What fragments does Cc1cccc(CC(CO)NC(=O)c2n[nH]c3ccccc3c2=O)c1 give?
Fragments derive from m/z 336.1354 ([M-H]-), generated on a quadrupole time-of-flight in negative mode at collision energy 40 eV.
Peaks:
117.046 5
145.041 100
188.047 4
200.046 2
214.062 21
336.136 5
CCS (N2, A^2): 182.5
